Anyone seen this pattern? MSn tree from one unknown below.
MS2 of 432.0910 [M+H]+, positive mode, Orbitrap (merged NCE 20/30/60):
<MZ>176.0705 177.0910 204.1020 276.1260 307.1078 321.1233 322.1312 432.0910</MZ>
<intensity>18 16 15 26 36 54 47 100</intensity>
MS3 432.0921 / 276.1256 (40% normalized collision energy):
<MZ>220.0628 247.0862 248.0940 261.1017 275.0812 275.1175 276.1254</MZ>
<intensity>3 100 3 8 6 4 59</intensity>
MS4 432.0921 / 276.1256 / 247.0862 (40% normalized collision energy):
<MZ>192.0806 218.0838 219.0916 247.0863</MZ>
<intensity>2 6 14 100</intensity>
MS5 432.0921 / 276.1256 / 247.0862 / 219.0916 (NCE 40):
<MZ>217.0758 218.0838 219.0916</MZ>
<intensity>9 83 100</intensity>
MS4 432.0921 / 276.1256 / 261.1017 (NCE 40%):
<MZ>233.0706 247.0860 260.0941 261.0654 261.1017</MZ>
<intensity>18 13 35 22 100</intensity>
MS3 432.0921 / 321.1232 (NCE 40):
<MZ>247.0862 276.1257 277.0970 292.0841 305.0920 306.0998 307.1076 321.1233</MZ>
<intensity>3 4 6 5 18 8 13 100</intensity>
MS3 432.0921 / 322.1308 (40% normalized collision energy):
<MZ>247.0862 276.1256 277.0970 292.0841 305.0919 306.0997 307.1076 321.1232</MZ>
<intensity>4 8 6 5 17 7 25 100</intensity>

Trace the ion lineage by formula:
C20H23BrN3O3+, minus C2H7BrNO2 gives C18H16N2O+, minus C2H5 gives C16H11N2O+, minus CO gives C15H11N2+
C20H23BrN3O3+, minus C2H7BrNO2 gives C18H16N2O+, minus CH3 gives C17H13N2O+
C20H23BrN3O3+, minus CH6BrN gives C19H17N2O3+
C20H23BrN3O3+, minus CH5BrN gives C19H18N2O3+
1. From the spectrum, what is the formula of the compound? C20H22BrN3O3
2. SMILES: CNC(=O)N1N=C(c2ccc(Br)cc2)c2cc(OC)c(OC)cc2CC1C
